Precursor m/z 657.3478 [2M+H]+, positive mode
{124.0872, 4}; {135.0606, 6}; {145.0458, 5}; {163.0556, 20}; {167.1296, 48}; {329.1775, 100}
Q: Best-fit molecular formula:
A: C18H21FN4O
Q: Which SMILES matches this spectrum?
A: c1cc(C2CC2C(=O)N2CCn3c(nnc3C(C)C)C2)ccc1F
Q: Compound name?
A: 7-[2-(4-fluorophenyl)cyclopropanecarbonyl]-3-(propan-2-yl)-5H,6H,7H,8H-[1,2,4]triazolo[4,3-a]pyrazine
Q: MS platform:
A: Bruker timsTOF Pro 2
Q: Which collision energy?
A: 60 eV
Q: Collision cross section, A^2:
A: 251.2
